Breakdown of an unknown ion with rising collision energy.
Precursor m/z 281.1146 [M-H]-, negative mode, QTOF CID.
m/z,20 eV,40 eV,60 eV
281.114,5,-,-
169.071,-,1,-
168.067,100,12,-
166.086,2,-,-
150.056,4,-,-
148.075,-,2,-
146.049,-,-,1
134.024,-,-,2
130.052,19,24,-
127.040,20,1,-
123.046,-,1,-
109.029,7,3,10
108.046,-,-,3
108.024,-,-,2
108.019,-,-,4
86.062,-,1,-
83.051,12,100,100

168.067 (C8H10NO3-) rules the low-energy spectrum, and 83.051 (C5H7O-) rules the high-energy one.
1. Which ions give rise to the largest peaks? 168.067 C8H10NO3-, 130.052 C5H8NO3-, 127.040 C6H7O3-, 109.029 C6H5O2-, 83.051 C5H7O-
2. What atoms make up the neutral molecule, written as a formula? C13H18N2O5
3. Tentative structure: Cc1noc(C)c1C(C)C(=O)N1CCOCC1C(=O)O
4. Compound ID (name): 4-[2-(3,5-dimethyl-1,2-oxazol-4-yl)propanoyl]morpholine-3-carboxylic acid
